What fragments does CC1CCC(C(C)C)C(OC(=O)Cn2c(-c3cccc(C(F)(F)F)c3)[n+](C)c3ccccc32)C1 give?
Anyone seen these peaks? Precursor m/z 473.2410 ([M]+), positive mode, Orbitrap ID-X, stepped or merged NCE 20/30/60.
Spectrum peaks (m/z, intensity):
275.0795 ... 46
276.0866 ... 24
289.0952 ... 110
335.1003 ... 1000
473.2418 ... 91
